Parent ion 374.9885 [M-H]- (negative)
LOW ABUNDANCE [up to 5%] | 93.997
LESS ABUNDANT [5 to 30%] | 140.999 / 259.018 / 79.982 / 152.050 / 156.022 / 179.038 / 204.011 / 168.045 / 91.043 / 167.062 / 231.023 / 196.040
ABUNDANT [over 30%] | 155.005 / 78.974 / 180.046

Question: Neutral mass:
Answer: 375.9954
Question: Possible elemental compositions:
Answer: C13H13ClN2O5S2 (+0.9 ppm), C12ClF3N10 (+2.6 ppm), C8H11ClF2N6O3S2 (-8.7 ppm); 195 CHNOPSFCl formulas within 10 ppm
Question: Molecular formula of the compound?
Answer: C13H13ClN2O5S2
Question: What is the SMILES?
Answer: COc1ccc(Cl)c(NS(=O)(=O)c2cccc(S(N)(=O)=O)c2)c1
Question: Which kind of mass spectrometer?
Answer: Bruker timsTOF Pro 2
Question: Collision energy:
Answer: 60 eV
Question: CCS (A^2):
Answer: 173.1
